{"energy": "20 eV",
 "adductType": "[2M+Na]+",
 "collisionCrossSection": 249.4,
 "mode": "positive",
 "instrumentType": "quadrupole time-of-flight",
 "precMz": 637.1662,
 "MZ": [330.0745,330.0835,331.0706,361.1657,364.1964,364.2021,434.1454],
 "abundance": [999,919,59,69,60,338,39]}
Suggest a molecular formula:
C15H17NO4S
Ring/double-bond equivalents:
8
